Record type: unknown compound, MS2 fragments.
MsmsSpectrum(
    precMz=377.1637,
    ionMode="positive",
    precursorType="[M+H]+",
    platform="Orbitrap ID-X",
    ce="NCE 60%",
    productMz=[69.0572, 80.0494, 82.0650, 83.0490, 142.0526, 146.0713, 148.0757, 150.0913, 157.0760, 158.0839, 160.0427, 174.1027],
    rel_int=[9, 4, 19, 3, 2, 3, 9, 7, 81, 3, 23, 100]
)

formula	C18H24N4O3S
groups	sulfonamide; pyridine; piperidine
smiles	CS(=O)(=O)N1CCC(Cc2nc(-c3nccc4c3CCCC4)no2)CC1
